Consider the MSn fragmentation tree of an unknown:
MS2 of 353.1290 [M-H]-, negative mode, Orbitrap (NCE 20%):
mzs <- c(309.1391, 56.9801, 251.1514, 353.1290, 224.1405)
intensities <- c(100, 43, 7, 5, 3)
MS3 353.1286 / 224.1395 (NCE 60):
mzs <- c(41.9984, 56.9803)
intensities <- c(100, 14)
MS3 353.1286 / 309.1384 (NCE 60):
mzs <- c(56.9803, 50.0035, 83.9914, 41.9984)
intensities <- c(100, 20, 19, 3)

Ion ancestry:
C15H21N4O4S-, minus C4H3NO2S gives C11H18N3O2-
C15H21N4O4S-, minus CO2 gives C14H21N4O2S-
- what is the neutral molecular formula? C15H22N4O4S
- Structural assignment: CC(NC(=O)C1CCN(C(=O)N(C)C)CC1)c1ncc(C(=O)O)s1
